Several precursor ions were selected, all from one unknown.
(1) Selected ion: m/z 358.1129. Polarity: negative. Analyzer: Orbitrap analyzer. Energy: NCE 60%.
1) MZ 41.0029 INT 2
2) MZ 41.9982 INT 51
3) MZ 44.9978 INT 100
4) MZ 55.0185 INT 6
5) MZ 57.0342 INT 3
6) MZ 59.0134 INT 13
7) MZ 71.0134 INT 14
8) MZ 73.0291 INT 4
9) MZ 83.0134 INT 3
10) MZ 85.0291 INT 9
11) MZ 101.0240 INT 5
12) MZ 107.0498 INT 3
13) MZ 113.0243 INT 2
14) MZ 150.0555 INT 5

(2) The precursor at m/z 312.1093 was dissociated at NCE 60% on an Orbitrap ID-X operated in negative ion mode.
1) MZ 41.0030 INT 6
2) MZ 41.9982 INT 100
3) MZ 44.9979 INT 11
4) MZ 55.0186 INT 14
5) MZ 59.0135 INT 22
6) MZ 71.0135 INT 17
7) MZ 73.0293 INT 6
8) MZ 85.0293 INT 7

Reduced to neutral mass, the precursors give 313.1147 from 358.1129 as [M+HCOO]-, 313.1166 from 312.1093 as [M-H]-.
Question: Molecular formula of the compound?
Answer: C14H19NO7
Question: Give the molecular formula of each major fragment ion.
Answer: from the [M-H]- precursor, 71.0135 C3H3O2-; 59.0135 C2H3O2-; 55.0186 C3H3O-; 44.9979 CHO2-; 41.9982 CNO-
Question: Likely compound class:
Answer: Fatty Acyls / Fatty acyl glycosides
Question: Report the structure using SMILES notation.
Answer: NC(=O)C(OC1OC(CO)C(O)C(O)C1O)c1ccccc1
